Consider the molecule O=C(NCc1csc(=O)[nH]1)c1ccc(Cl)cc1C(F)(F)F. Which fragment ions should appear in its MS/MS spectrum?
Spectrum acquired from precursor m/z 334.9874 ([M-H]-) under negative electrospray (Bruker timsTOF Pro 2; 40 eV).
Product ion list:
BIG PEAKS (over 30%) | 178.9884 [C7H3ClF3-]
MID-SIZE PEAKS (5 to 30%) | 95.0257	99.9853 [C3H2NOS-]
SMALL PEAKS (up to 5%) | 111.9858 [C4H2NOS-]	178.0042	194.9625	213.9849	221.9953	222.9940	229.9969	233.9950 [C9H4ClF3NO-]
